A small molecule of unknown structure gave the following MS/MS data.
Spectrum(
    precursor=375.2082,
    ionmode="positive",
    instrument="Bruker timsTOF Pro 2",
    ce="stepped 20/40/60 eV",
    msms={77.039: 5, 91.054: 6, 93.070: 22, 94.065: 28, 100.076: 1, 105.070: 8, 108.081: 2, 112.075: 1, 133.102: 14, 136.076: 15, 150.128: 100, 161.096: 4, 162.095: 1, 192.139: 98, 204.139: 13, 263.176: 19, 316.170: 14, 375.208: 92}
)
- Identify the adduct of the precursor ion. [M+H]+
- What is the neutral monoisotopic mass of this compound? 374.2006
- Parent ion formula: C21H28FN2O3+
- Give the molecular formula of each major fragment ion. 316.170 C19H23FNO2+, 263.176 C15H23N2O2+, 136.076 C8H10NO+, 133.102 C10H13+, 93.070 C7H9+
- Suggest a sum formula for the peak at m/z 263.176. C15H23N2O2+
- Which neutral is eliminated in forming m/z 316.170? C2H5NO
- Any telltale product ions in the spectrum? 77.039 = phenyl
- Give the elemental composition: C21H27FN2O3
- Calc. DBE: 9
- What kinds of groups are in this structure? amide, benzene ring, aryl fluoride
- Structure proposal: C(COc1ccccc1F)NC(=O)C12CC3CC(CC(NC(C)=O)(C3)C1)C2
